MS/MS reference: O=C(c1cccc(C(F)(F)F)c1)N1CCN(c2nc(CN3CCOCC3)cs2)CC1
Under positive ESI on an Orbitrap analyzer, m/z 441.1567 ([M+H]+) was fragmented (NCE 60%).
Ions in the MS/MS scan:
Product m/z | abundance
---: | ---:
126.024 | 169
139.032 | 222
148.086 | 114
173.021 | 1000
216.063 | 194
242.079 | 527
257.090 | 72
354.089 | 425
